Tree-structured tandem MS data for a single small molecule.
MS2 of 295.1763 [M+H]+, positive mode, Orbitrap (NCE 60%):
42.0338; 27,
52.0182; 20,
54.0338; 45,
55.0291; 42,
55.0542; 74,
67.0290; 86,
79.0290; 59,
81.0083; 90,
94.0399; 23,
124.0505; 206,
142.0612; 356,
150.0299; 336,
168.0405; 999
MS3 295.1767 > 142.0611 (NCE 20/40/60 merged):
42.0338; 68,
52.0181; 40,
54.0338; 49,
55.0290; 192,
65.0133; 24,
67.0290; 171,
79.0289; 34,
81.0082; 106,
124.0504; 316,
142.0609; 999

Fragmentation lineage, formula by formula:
C14H23N4O3+ -(C9H15NO)-> C5H8N3O2+
Formula: C14H22N4O3
Smiles: COC(=O)c1cc(NC(=O)NCC2(C(C)C)CC2)n(C)n1
